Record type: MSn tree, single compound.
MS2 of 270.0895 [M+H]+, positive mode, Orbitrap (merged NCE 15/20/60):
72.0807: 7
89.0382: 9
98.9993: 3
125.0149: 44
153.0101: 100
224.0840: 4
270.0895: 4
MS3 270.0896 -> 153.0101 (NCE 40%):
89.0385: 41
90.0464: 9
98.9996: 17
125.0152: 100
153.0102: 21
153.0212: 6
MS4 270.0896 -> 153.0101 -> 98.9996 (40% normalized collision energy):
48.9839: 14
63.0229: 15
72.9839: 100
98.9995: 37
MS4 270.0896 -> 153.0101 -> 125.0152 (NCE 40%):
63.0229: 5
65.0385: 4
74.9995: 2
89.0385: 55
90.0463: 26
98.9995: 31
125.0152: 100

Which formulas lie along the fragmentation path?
C13H17ClNO3+ -(C5H11NO2)-> C8H6ClO+ -(C3H2O)-> C5H4Cl+
C13H17ClNO3+ -(C5H11NO2)-> C8H6ClO+ -(CO)-> C7H6Cl+
1. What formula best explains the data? C13H16ClNO3
2. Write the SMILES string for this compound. C(C)C(C(=O)O)N(C)C(=O)c1ccc(C)cc1Cl
